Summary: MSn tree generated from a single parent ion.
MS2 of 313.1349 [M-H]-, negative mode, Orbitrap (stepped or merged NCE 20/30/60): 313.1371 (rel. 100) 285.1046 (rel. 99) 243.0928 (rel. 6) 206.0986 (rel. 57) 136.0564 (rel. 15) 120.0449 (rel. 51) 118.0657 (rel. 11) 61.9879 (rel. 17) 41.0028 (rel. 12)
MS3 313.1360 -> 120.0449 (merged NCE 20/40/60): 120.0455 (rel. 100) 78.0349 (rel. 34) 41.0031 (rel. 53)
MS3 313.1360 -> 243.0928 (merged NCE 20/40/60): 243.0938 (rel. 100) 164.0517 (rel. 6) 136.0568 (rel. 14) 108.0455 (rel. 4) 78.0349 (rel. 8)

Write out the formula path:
C18H18FN2O2- -(C11H12FNO)-> C7H6NO-
C18H18FN2O2- -(CH7FO2)-> C17H11N2-
Best-fit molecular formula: C18H19FN2O2. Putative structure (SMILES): Cc1ccc(CNC(=O)C2CCOC2c2ccncc2)cc1F.
